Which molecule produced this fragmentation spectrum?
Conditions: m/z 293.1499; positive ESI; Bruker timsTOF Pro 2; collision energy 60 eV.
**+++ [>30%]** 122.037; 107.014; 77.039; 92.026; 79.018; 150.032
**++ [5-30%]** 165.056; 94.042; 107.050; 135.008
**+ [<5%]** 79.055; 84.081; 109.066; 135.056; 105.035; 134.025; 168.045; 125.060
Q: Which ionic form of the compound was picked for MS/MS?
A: [M+H]+
Q: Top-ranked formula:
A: C15H20N2O4
Q: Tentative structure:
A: COc1ccc(OC)c(C(=O)NC2CCCCNC2=O)c1
